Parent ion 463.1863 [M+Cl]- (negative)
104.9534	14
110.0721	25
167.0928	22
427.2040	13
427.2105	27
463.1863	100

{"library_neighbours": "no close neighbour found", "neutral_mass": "428.2172", "formula": "C21H28N6O4", "smiles": "N(C(=O)Nc1cc(C)n(CC(=O)NC)n1)C(C)c1ccc(OCC(=O)NC2CC2)cc1", "instrument": "Orbitrap ID-X", "collision_energy": "merged NCE 15/20/60"}
